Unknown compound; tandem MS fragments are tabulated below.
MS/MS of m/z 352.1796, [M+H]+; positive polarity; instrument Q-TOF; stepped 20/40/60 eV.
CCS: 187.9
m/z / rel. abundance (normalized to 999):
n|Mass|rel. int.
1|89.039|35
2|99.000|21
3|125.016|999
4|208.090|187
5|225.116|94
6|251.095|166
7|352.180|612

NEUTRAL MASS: 351.1714
PRECURSOR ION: C18H27ClN3O2+
FRAGMENTS: 251.095 C13H16ClN2O+; 225.116 C12H18ClN2+; 208.090 C12H15ClN+; 125.016 C7H6Cl+; 89.039 C7H5+
DIAGNOSTIC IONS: 125.016 = chlorobenzyl
FORMULA: C18H26ClN3O2
RDBE: 7
GROUPS: tertiary amine, urea, benzene ring, piperidine, aryl chloride
SMILES: O=C(NC1CCN(Cc2ccc(Cl)cc2)CC1)NC1CCCOC1
